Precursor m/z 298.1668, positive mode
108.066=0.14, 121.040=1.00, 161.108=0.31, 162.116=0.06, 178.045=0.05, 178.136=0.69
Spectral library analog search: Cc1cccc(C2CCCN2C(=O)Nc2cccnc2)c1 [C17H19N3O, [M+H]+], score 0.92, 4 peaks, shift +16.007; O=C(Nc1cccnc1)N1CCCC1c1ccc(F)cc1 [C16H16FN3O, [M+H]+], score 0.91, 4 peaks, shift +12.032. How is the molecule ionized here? [M+H]+. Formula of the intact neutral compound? C16H19N5O. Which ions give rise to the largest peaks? 178.136 C10H16N3+, 162.116 C10H14N2+, 161.108 C10H13N2+, 121.040 C6H5N2O+. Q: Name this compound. 3-[1-(pyridin-2-yl)piperidin-4-yl]-1-(pyridin-3-yl)urea. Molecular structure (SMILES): O=C(Nc1cccnc1)NC1CCN(c2ccccn2)CC1. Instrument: Bruker timsTOF Pro 2. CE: 20 eV. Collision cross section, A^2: 241.7.
